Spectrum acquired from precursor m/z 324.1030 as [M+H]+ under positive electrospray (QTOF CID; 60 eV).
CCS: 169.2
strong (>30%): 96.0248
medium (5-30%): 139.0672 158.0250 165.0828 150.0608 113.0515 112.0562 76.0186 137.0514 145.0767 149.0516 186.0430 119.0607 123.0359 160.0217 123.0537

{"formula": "C14H15ClFN5O", "groups": "aniline nitrogen, pyridine, piperazine, aryl fluoride, aryl chloride", "smiles": "c1nn(C)c(=O)c(Cl)c1N1CCN(c2ncccc2F)CC1"}
